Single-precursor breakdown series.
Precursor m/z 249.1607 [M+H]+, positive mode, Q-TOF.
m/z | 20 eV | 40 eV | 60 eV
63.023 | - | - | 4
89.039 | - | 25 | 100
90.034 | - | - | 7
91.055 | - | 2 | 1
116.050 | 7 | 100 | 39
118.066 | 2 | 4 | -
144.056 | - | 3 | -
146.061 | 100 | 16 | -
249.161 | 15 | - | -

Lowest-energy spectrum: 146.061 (C9H8NO+) on top. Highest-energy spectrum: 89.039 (C7H5+) on top.
Q: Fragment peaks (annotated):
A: 146.061 C9H8NO+, 116.050 C8H6N+, 89.039 C7H5+
Q: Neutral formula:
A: C14H20N2O2
Q: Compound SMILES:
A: COc1cc(C#N)ccc1CNC(CO)C(C)C
